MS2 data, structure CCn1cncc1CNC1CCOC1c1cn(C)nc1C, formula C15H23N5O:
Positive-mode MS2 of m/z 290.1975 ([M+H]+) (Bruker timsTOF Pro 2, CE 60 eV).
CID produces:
add_peak(148.088, 5)
add_peak(109.076, 58)
add_peak(97.076, 66)
add_peak(82.053, 16)
add_peak(81.045, 16)
add_peak(69.045, 100)
